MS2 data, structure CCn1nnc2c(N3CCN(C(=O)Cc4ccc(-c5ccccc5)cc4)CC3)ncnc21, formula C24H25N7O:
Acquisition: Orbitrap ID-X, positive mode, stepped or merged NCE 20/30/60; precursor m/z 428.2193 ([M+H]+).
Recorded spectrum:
70.065   8.5 <C4H8N+>; 135.066   30.1; 163.098   7.2; 167.085   67.5 <C13H11+>; 191.104   27.9 <C8H11N6+>;
206.140   4.5; 234.146   100.0 <C10H16N7+>; 428.220   84.6 <C24H26N7O+>
